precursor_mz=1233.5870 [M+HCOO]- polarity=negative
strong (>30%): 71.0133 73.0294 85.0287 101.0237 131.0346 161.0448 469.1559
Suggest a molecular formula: C58H92O25
What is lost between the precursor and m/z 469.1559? C41H64O13
What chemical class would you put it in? Lipids and lipid-like molecules / Prenol lipids
Natural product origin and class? Terpenoids; Triterpenoids; Oleanane triterpenoids
Which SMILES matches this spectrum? C1CC2C(C)(C)C(OC3OCC(O)C(O)C3OC3OC(C)C(O)C(O)C3O)CCC2(C)C2CC=C3C4CC(=C)CCC4(C(=O)OC4OC(COC5OC(CO)C(OC6OC(C)C(O)C(O)C6O)C(O)C5O)C(O)C(O)C4O)CCC3(C)C12C
Substance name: ciwujianoside B
From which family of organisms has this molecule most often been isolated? Araliaceae
Which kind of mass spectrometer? Orbitrap ID-X
CE: merged NCE 15/20/60
